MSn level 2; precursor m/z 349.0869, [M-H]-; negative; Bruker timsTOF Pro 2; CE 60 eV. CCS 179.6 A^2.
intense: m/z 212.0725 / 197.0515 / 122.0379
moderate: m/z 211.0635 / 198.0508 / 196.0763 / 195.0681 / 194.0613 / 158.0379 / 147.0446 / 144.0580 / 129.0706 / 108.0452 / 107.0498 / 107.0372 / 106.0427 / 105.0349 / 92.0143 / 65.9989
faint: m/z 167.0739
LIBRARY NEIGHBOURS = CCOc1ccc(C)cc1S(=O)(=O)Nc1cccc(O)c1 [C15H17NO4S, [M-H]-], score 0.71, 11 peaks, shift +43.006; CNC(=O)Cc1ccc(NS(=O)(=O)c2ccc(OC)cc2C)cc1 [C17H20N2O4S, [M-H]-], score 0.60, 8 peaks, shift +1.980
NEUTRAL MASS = 350.0936
FORMULA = C16H18N2O5S
GROUPS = amide; phenol; aniline nitrogen; sulfonamide; benzene ring
SMILES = CNC(=O)COc1cccc(NS(=O)(=O)c2cc(C)ccc2O)c1
